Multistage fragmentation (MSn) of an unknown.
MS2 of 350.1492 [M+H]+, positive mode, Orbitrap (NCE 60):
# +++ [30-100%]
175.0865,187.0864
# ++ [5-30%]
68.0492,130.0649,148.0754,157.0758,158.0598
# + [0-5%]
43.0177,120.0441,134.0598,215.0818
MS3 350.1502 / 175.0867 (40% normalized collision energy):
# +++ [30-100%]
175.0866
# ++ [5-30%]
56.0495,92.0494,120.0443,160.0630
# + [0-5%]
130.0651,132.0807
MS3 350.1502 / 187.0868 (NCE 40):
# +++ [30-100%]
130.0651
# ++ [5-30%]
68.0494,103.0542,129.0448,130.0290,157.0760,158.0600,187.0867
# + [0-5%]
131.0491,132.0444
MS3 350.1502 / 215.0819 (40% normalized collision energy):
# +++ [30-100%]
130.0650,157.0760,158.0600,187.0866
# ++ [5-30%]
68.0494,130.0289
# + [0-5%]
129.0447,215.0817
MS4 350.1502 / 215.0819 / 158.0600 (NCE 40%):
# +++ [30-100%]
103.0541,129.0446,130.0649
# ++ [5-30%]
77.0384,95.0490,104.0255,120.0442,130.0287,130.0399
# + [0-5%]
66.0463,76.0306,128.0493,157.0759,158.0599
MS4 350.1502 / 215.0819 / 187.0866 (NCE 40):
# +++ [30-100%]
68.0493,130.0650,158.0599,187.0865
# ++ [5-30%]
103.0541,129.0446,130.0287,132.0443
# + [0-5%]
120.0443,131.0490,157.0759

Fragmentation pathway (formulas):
C20H20N3O3+, minus C10H9NO2 gives C10H11N2O+
C20H20N3O3+, minus C9H9NO2 gives C11H11N2O+
C20H20N3O3+, minus C8H9NO gives C12H11N2O2+, minus C2H3NO gives C10H8NO+
C20H20N3O3+, minus C8H9NO gives C12H11N2O2+, minus CO gives C11H11N2O+
formula	C20H19N3O3
smiles	CCc1nc(OCC(=O)Nc2cccc(C(C)=O)c2)c2ccccc2n1
